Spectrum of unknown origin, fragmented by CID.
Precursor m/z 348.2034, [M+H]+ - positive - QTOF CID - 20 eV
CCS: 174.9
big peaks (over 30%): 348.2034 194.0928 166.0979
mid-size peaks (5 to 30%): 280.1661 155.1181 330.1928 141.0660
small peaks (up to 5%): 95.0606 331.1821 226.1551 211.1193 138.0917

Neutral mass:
347.1957
Looking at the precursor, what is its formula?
C17H26N5O3+
Suggest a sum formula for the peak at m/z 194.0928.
C9H12N3O2+
Formula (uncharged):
C17H25N5O3
Which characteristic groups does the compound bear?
amide; lactam; pyrazole
In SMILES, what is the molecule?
CC(C(=O)N(C)CC(=O)NC1CCC(=O)NC1C1CC1)n1cccn1
